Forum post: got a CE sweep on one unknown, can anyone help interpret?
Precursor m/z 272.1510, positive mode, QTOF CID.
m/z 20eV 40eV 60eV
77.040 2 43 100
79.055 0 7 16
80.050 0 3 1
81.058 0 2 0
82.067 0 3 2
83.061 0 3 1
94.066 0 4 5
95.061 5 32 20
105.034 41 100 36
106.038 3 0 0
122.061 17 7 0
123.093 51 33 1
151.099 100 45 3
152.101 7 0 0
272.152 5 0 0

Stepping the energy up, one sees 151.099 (C7H11N4+) lose its lead to 77.040 (C6H5+).
ADDUCT: [M+H]+
FRAGMENTS: 151.099 C7H11N4+; 122.061 C7H8NO+; 105.034 C7H5O+; 79.055 C6H7+; 77.040 C6H5+
FORMULA: C14H17N5O
SMILES: Cn1nnc(C2(NC(=O)c3ccccc3)CCCC2)n1
